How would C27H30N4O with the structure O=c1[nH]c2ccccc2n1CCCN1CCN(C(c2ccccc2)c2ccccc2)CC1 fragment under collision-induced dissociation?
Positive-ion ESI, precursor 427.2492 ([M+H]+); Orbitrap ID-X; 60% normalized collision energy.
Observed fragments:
+++, >30%: 167.0856 [C13H11+] | ++, 5-30%: 166.0778 [C13H10+], 165.0699 [C13H9+], 152.0620
